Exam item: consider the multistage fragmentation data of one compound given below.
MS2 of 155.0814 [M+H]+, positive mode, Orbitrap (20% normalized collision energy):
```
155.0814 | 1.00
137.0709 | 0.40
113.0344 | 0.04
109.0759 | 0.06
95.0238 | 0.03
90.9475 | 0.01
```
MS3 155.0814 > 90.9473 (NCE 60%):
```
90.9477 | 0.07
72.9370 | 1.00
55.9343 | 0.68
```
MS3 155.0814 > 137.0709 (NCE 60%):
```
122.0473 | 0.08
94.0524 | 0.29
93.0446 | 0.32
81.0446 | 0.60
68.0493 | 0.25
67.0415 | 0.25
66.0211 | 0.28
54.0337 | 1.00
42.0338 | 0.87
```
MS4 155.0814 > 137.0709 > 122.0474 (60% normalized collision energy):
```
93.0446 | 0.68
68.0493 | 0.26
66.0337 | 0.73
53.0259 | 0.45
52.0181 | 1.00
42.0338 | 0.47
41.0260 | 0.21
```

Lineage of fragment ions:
C7H11N2O2+ -(H2O)-> C7H9N2O+ -(CH3)-> C6H6N2O+
What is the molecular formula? C7H10N2O2
Propose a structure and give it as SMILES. c1(CC)cc(C(=O)O)nn1C
Putative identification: 5-ethyl-1-methyl-1H-pyrazole-3-carboxylic acid
